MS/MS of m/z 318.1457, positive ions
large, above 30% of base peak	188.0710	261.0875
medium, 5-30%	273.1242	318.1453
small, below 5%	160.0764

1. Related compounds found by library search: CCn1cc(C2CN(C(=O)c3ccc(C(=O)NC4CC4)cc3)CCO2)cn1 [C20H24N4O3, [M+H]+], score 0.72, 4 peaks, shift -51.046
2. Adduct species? [M+H]+
3. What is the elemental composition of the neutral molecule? C16H19N3O4
4. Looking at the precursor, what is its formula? C16H20N3O4+
5. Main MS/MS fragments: 273.1242 C15H17N2O3+, 261.0875 C13H13N2O4+, 188.0710 C11H10NO2+
6. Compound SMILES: NC(=O)C1CN(C(=O)c2ccc(C(=O)NC3CC3)cc2)CCO1
7. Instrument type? Bruker timsTOF Pro 2
8. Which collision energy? 20 eV
9. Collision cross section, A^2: 180.8
